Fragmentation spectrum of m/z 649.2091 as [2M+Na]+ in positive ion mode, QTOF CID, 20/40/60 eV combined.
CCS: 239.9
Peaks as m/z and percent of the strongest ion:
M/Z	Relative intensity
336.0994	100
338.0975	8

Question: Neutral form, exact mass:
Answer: 313.1096
Question: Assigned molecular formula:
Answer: C13H19N3O4S
